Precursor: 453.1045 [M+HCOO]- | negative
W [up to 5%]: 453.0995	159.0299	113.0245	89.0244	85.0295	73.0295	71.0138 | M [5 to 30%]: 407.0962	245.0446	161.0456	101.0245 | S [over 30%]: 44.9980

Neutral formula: C19H20O10
Which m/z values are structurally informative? 113.0245 = hexuronic-acid or hexose ring fragment
Chemotaxonomic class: Organoheterocyclic compounds > Benzopyrans > 1-benzopyrans
Assign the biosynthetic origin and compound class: Polyketides; Chromanes; Chromones
Structure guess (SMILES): COc1c2ccoc2cc2oc(COC3OC(CO)C(O)C(O)C3O)cc(=O)c12
Name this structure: Khelloside
Associated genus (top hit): Ammi
Instrument: Orbitrap ID-X
Which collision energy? NCE 20
